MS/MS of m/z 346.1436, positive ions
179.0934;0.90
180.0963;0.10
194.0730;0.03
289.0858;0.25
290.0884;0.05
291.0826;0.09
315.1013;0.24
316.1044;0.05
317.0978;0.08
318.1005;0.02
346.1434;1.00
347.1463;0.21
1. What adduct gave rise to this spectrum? [M+H]+
2. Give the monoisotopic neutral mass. 345.1356
3. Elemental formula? C17H20ClN5O
4. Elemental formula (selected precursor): C17H21ClN5O+
5. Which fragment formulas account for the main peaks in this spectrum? 315.1013 C16H16ClN4O+; 289.0858 C14H14ClN4O+; 194.0730 C11H13ClN+; 179.0934 C8H11N4O+
6. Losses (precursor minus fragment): CH5N (methylamine) to 315.1013
7. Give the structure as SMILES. CNC(=O)c1ccc(N2CCN(C)C(c3ccccc3Cl)C2)nn1
8. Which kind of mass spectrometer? Bruker timsTOF Pro 2
9. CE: 20 eV
10. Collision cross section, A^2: 183.2
